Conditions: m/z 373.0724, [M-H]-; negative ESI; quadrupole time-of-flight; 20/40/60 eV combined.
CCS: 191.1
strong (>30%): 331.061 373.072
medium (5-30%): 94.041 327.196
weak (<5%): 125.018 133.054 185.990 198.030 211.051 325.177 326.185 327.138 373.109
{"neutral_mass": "374.0800", "candidate_formulas": "C10H12ClF5N8 (+0.8 ppm), C16H20Cl2N2O4 (-0.9 ppm), C18H18F4S2 (+2.9 ppm), C14H15FN2O9 (+9.4 ppm); 161 CHNOPSFCl formulas within 10 ppm", "formula": "C16H20Cl2N2O4", "fragments": "331.061 C14H17Cl2N2O3-", "smiles": "CC(=O)N(CC(=O)O)CC1CN(Cc2ccc(Cl)cc2Cl)CCO1"}
